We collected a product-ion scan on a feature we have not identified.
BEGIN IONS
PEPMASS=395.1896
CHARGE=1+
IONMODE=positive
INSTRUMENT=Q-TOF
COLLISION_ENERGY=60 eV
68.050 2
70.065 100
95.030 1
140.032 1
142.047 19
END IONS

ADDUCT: [M+H]+
NEUTRAL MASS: 394.1816
PRECURSOR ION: C19H25F2N4O3+
FRAGMENTS: 142.047 C7H6F2N+; 70.065 C4H8N+
DIAGNOSTIC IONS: 70.065 = pyrrolinium (proline/pyrrolidine immonium)
FORMULA: C19H24F2N4O3
RDBE: 9
GROUPS: amide; lactam; urea; benzene ring; pyrrolidine; aryl fluoride
SMILES: C1CC(C(=O)NC2CCN(c3c(F)cccc3F)C2=O)N(C(=O)NC(C)C)C1
